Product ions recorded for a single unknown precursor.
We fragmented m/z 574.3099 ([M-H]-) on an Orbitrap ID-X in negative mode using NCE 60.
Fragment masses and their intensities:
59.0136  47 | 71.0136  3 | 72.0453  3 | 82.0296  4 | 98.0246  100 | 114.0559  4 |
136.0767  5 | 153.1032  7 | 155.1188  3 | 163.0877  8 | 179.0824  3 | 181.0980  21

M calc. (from [M-H]-): 574.3099 + 1.0073 = 575.3172 Da
Taking C25H45N5O10 from the 128 candidates at 5 ppm (+0.9 ppm error, RDBE 6).
Working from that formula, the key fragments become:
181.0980 C9H13N2O2-, loss of C16H31N3O8
163.0877 C9H11N2O-, loss of C16H33N3O9
153.1032 C8H13N2O-, loss of C17H31N3O9
98.0246 C4H4NO2-, loss of C21H40N4O8
59.0136 C2H3O2-, loss of C23H41N5O8; acetate or sugar cross-ring ion
Each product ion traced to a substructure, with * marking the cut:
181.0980 *CC(=O)NCCCCCN(*)C(C)=O
59.0136 *CC(=O)O
Superclass/class: Fatty Acyls / Fatty amides
Identified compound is MFO-1; C25H45N5O10; CC(=O)N(O)CCCCCNC(=O)CCC(=O)N(O)CCCCCNC(=O)CCC(=O)N(O)CCCCC(=O)O
